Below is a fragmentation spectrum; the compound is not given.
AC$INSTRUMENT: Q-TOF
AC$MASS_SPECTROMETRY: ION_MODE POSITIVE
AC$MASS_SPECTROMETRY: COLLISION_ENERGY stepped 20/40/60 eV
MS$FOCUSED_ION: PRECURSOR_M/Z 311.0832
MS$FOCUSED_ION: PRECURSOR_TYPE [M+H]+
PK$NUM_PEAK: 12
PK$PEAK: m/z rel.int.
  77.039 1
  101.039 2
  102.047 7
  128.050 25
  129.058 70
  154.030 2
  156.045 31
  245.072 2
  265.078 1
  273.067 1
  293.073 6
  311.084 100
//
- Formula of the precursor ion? C17H12FN2O3+
- Precursor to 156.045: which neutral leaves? C7H6FNO2
- Proposed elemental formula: C17H11FN2O3
- Ring/double-bond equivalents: 13
- Which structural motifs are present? carboxylic acid, amide, benzene ring, pyridine, aryl fluoride
- SMILES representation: O=C(O)c1ccc(F)c(NC(=O)c2ccc3ncccc3c2)c1
